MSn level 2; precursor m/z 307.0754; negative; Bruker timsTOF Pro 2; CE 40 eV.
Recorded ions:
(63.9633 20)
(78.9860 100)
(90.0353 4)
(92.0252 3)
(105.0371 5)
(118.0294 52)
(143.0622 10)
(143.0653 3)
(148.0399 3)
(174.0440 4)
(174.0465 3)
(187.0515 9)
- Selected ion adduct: [M-H]-
- Which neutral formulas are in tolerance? C14H16N2O4S (-1.3 ppm), C15H17O5P (+4.3 ppm), C10H15F2N4O3P (-7.5 ppm); 64 CHNOPSFCl formulas within 10 ppm
- Top-ranked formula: C14H16N2O4S
- Major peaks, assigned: 187.0515 C10H7N2O2-, 143.0622 C9H7N2-, 118.0294 C7H4NO-, 78.9860 CH3O2S-, 63.9633 O2S-
- Predicted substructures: amide; sulfone; benzene ring; pyrrolidine
- Structure, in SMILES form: CS(=O)(=O)C1CCN(C(=O)Cc2noc3ccccc23)C1
